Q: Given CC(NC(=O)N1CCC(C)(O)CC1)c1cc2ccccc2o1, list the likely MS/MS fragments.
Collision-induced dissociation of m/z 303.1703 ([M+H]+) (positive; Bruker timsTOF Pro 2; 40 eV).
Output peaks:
82.066 (41), 91.055 (49), 98.097 (134), 115.055 (119), 117.070 (295), 127.055 (33), 142.087 (91), 145.065 (999)
CCS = 175.8
